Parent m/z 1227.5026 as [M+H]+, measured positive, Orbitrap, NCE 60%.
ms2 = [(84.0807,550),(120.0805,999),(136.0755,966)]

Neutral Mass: 1226.4961
Formula: C52H74N16O15S2
Diagnostic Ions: 136.0755 = tyrosine immonium, 120.0805 = phenylalanine immonium
Class: Organic Polymers / Polypeptides
Smiles: NCCCCC(NC(=O)C1CCCN1C(=O)C1CSSCC(NC(=O)CNC(=O)CNC(=O)CN)C(=O)NC(Cc2ccc(O)cc2)C(=O)NC(Cc2ccccc2)C(=O)NC(CCC(N)=O)C(=O)NC(CC(N)=O)C(=O)N1)C(=O)NCC(N)=O
Name: Terlipressin
